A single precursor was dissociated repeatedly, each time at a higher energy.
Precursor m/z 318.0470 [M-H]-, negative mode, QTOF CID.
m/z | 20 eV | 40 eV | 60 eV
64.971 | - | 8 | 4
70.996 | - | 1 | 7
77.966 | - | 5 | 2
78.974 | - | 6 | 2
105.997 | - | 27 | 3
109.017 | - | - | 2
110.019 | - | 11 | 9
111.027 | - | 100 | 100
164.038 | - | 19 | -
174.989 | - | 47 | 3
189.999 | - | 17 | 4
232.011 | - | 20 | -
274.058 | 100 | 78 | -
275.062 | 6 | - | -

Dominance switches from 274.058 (C11H16NO3S2-) to 111.027 (C6H7S-) across the collision energy range.
{"fragments": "274.058 C11H16NO3S2-, 232.011 C8H10NO3S2-, 189.999 C6H8NO2S2-, 174.989 C6H7O2S2-, 164.038 C5H10NO3S-, 111.027 C6H7S-, 110.019 C6H6S-, 105.997 C2H4NO2S-", "formula": "C12H17NO5S2", "smiles": "Cc1cc(C)c(S(=O)(=O)N2CCOCC2CC(=O)O)s1", "name": "2-{4-[(3,5-dimethylthiophen-2-yl)sulfonyl]morpholin-3-yl}acetic acid"}
